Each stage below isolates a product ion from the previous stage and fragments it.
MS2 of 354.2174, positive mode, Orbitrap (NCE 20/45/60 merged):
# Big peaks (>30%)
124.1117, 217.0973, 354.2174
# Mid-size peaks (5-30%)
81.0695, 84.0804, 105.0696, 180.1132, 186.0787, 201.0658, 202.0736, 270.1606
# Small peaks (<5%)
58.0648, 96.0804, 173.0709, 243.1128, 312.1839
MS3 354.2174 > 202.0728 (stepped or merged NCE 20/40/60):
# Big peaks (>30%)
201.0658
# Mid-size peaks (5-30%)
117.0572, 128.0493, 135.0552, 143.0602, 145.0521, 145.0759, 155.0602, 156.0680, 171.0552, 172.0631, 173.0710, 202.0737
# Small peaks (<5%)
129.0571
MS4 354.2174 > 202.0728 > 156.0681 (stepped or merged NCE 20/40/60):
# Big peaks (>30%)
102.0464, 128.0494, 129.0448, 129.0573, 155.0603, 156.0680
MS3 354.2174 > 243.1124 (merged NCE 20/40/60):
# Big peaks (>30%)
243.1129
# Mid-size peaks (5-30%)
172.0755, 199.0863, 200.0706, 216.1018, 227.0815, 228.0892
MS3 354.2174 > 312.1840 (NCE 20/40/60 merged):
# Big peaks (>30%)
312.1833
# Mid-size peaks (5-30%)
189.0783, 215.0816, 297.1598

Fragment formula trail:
C21H28N3O2+ -(C10H18N)-> C11H10N2O2+ -(CH2O2)-> C10H8N2+
C21H28N3O2+ -(C7H13N)-> C14H15N2O2+
C21H28N3O2+ -(C2H4N)-> C19H24N2O2+
adduct	[M+H]+
formula	C21H27N3O2
smiles	COc1cc2nccc(N3CC(N4CC5CCCC5C4)C3)c2cc1OC
